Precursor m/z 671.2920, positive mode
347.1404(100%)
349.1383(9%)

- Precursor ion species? [2M+Na]+
- Formula: C16H24N2O3S
- Instrument: Bruker timsTOF Pro 2
- Which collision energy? 40 eV
- CCS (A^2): 249.3
